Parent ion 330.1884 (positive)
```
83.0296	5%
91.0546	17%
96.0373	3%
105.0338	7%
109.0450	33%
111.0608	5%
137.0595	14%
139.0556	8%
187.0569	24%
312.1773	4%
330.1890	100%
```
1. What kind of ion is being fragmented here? [M+H]+
2. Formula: C17H25F2NO3
3. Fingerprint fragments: 91.0546 = benzyl/tropylium
4. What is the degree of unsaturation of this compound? 5
5. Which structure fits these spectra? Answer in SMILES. COc1cccc(CN2CCC(O)CC(C)(C)C2)c1OC(F)F
6. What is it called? 1-{[2-(difluoromethoxy)-3-methoxyphenyl]methyl}-6,6-dimethylazepan-4-ol
7. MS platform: Bruker timsTOF Pro 2
8. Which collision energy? stepped 20/40/60 eV
